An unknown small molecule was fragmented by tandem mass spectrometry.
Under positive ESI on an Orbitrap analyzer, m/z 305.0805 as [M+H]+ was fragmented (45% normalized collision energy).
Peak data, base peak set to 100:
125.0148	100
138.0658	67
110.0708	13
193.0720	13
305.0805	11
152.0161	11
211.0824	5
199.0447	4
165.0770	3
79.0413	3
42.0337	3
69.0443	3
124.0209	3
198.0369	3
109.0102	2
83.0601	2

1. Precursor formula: C14H14ClN4O2+
2. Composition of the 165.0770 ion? C7H9N4O+
3. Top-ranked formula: C14H13ClN4O2
4. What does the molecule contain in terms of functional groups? benzene ring; imidazole; pyrimidine; aryl chloride
5. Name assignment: 1-[(2-chlorophenyl)methyl]-3,7-dimethylpurine-2,6-dione
6. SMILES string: Cn1cnc2c1c(=O)n(Cc1ccccc1Cl)c(=O)n2C
